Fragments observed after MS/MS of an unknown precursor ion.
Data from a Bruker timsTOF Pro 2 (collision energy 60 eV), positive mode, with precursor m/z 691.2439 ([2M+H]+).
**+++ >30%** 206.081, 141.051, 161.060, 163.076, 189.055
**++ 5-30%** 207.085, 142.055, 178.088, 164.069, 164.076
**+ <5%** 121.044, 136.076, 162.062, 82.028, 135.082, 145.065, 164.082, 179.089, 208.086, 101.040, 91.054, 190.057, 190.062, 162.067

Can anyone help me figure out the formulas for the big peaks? 206.081 C11H12NO3+; 189.055 C11H9O3+; 163.076 C10H11O2+; 161.060 C10H9O2+; 141.051 C8H7F2+. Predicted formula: C19H17F2NO3. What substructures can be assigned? phenol; secondary amine; benzene ring; aryl fluoride. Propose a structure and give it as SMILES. Cc1c(O)ccc2c(CNC(C)c3ccc(F)c(F)c3)cc(=O)oc12.
